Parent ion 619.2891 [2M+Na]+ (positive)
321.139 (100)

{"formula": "C15H20F2N2O2", "instrument": "Bruker timsTOF Pro 2", "collision_energy": "40 eV", "ccs": "240.7"}
